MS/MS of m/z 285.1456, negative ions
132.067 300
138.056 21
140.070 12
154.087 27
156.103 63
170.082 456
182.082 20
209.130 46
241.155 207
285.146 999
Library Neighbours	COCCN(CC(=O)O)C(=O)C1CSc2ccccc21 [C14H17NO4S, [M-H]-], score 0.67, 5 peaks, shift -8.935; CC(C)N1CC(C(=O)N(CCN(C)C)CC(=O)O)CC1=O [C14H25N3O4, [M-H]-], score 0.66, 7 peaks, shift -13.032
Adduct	[M-H]-
Candidate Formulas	C13H22N2O5 (0.0 ppm), C14H23FN2OS (+4.8 ppm), C13H22F4O2 (-9.5 ppm); 18 CHNOPSFCl formulas within 10 ppm
Formula	C13H22N2O5
Smiles	COCCC(NC(=O)C1CC(=O)N(C(C)C)C1)C(=O)O
Name	4-methoxy-2-{[5-oxo-1-(propan-2-yl)pyrrolidin-3-yl]formamido}butanoic acid
Instrument	Bruker timsTOF Pro 2
Collision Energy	20 eV
Ccs	186.9
